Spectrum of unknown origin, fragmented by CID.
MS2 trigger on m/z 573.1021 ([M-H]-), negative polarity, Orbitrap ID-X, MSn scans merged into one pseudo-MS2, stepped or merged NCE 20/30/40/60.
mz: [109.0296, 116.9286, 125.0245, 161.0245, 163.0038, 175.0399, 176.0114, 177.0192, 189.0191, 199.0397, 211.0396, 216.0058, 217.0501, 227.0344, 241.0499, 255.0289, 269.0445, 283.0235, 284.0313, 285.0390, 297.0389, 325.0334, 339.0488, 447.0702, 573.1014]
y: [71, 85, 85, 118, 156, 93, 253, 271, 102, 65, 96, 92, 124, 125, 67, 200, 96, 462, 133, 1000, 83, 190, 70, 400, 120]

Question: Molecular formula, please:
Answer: C30H22O12
Question: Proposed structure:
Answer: O=C1Oc2cc(O)c3c(c2C12c1c(O)cc(O)cc1OC2c1ccc(O)c(O)c1)OC(c1ccc(O)c(O)c1)C(O)C3
